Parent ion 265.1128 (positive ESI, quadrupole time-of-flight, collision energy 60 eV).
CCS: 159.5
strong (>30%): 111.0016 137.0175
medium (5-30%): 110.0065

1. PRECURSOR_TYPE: [M+H]+
2. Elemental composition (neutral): C12H16N4OS
3. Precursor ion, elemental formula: C12H17N4OS+
4. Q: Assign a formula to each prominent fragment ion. 137.0175 C6H5N2S+
5. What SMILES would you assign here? CCN(C(=O)NCc1cn2ccsc2n1)C1CC1
